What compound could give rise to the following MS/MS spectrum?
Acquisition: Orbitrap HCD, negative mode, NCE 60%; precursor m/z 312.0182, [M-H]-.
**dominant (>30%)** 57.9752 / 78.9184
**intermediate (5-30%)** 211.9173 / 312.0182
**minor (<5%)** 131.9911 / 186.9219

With [M-H]- as the ion type, we get M = 312.0182 + 1.0073 = 313.0255.
Elemental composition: C12H16BrN3S, +2.1 ppm, RDBE 6.
Fragment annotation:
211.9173 C7H3BrNS-, loss of C5H12N2
131.9911 C7H2NS-, loss of C5H13BrN2
78.9184 Br-, loss of C12H15N3S; bromide
57.9752 CNS-, loss of C11H15BrN2
Fragmentation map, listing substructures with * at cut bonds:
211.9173 *C(=S)Nc1ccc(Br)cc1
131.9911 *C(=S)Nc1ccc(*)cc1
Verdict: N-(4-bromophenyl)-4-methylpiperazine-1-carbothioamide, formula C12H16BrN3S, SMILES CN1CCN(C(=S)Nc2ccc(Br)cc2)CC1.
